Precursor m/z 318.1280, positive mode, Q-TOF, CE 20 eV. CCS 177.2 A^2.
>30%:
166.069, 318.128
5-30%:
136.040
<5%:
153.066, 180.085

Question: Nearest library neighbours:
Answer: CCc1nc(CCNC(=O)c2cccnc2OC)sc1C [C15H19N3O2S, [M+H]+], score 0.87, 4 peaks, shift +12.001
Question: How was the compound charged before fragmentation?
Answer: [M+H]+
Question: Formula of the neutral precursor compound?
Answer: C16H19N3O2S
Question: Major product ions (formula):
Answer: 166.069 C9H12NS+; 153.066 C7H9N2O2+; 136.040 C7H6NO2+
Question: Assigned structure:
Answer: COc1ncccc1C(=O)NCCc1nc2c(s1)CCCC2
